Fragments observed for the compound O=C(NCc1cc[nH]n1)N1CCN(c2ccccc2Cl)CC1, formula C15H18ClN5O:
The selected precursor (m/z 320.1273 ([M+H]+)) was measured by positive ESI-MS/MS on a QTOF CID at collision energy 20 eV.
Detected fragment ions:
81.045 5 C4H5N2+
124.051 7 C5H6N3O+
197.085 100 C10H14ClN2+
223.063 11 C11H12ClN2O+
CCS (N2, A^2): 177.1
